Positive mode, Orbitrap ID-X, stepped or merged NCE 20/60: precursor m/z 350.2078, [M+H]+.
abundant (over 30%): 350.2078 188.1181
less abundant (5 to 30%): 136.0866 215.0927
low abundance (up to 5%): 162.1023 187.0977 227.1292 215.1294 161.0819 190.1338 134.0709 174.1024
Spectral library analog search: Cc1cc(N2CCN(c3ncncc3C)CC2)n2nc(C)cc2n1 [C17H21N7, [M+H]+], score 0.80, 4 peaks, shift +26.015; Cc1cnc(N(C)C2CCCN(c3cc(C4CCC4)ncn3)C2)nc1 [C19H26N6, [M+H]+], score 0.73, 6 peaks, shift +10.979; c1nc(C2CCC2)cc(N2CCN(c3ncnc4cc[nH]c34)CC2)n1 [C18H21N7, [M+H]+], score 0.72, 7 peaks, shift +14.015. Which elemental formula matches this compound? C19H23N7. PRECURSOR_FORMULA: C19H24N7+. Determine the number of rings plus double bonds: 12. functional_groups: piperidine; pyrimidine. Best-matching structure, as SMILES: CCc1cnc(N2CCC(c3nnc4ccc(C5CC5)nn34)CC2)nc1.
